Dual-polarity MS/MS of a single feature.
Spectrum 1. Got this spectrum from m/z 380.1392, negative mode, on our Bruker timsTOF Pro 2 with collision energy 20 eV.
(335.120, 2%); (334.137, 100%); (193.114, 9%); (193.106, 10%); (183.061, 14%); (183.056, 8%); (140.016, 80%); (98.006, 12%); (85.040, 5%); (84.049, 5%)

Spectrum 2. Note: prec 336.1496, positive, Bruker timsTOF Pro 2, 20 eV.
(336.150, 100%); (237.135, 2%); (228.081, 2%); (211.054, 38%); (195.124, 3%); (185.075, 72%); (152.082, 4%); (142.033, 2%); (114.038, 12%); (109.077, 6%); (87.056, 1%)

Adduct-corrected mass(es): 335.1410 from 380.1392 as [M+HCOO]-; 335.1423 from 336.1496 as [M+H]+.
{"formula": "C15H21N5O2S", "fragments": "from the [M+H]+ precursor, 211.054 C9H11N2O2S+, 185.075 C8H13N2OS+, 152.082 C7H10N3O+, 114.038 C5H8NS+, 109.077 C6H9N2+", "smiles": "Cc1csc(C2CN(C(=O)NCCc3ccnn3C)CCO2)n1"}
